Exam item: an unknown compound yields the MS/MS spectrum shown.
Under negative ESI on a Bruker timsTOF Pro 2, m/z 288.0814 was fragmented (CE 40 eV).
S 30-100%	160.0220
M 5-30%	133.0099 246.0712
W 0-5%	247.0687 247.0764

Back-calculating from [M-H]-, 288.0814 + 1.0073 yields a neutral mass of 289.0887 Da.
Formula: C14H15N3O2S, +0.6 ppm, RDBE 9 (one of 42 candidates at 10 ppm).
Proposed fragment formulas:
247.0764 C12H13N3OS-, loss of C2HO
246.0712 C12H12N3OS-, loss of ketene (C2H2O)
160.0220 C9H6NS-, loss of C5H8N2O2
Product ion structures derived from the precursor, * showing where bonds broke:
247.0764 *NCCNC(=O)c1ccc(-c2cscn2)cc1
246.0712 *NCCNC(=O)c1ccc(-c2cscn2)cc1
160.0220 *c1ccc(-c2cscn2)cc1
The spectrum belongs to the C14H15N3O2S compound CC(=O)NCCNC(=O)c1ccc(-c2cscn2)cc1.
